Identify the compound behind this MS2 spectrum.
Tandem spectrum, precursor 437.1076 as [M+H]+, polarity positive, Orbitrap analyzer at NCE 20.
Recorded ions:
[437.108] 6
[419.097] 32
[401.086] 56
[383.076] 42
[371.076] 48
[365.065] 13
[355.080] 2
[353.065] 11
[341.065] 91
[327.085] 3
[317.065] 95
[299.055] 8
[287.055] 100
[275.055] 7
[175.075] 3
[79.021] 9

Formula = C20H20O11
Smiles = COc1cc2c(=O)c3c(O)c(C4OC(CO)C(O)C(O)C4O)c(O)cc3oc2cc1O
Name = 7-O-Methylmangiferin
Main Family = Polygalaceae
